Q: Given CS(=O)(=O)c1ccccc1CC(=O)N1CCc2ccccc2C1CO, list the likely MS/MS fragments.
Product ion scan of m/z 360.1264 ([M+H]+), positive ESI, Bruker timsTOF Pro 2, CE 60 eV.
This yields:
77.0391 (14, C6H5+), 78.0468 (16, C6H6+), 79.0546 (13, C6H7+), 91.0549 (6, C7H7+), 106.0417 (4), 107.0496 (56), 109.0112 (12, C6H5S+), 115.0547 (3, C9H7+), 117.0702 (10, C9H9+), 119.0861 (7, C9H11+), 128.0624 (9, C10H8+), 129.0701 (18, C10H9+), 130.0683 (4), 131.0730 (5, C9H9N+), 137.0059 (14, C7H5OS+), 146.0970 (8, C10H12N+), 169.0321 (100, C8H9O2S+)
